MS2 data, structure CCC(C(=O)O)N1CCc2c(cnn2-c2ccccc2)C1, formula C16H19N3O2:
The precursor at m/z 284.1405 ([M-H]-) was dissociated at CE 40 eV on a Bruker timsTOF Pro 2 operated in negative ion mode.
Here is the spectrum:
mz,intensity,formula
92.0508,91,C6H6N-
102.0559,66,C4H8NO2-
114.0549,12,C5H8NO2-
116.0501,29,
142.0650,17,C10H8N-
144.0815,22,
147.0924,100,C9H11N2-
154.0667,31,C11H8N-
156.0816,77,C11H10N-
164.1186,39,C9H14N3-
167.0622,15,C11H7N2-
169.0770,99,C11H9N2-
171.0932,13,C11H11N2-
181.0773,12,C12H9N2-
183.0914,20,C12H11N2-
185.1084,14,C12H13N2-
196.0881,29,C12H10N3-
210.1036,41,C13H12N3-
213.1398,17,
240.1501,12,C15H18N3-
CCS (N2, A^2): 175.4
